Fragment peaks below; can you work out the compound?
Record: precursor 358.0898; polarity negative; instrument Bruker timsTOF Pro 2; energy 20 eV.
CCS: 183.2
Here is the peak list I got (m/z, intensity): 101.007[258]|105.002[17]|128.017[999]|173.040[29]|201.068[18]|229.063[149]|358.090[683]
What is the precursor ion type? [M-H]-
Theoretical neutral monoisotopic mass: 359.0973
Assign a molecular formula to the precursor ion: C14H20N3O4S2-
Major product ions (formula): 128.017 C5H6NOS-
Write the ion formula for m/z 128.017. C5H6NOS-
Loss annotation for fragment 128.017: C9H14N2O3S
Give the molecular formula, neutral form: C14H21N3O4S2
What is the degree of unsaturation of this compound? 6
Which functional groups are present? amide, methoxy, sulfonamide, piperidine, thiazole
Structure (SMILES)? COCc1ncsc1C(=O)NC1CCN(S(=O)(=O)C2CC2)CC1
Chemical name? N-[1-(cyclopropanesulfonyl)piperidin-4-yl]-4-(methoxymethyl)-1,3-thiazole-5-carboxamide
